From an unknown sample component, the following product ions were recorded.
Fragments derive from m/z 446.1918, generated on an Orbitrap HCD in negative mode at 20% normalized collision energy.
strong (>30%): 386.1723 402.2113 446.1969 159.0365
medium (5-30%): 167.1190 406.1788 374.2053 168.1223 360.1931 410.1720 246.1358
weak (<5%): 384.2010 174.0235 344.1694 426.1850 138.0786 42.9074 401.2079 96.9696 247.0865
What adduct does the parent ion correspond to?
[M-H]-
Chemical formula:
C21H24F3N7O
Elucidated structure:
CNc1nc(C)nc(NC2CCCC(C(=O)NCc3ccc(C#N)cc3C(F)(F)F)C2)n1
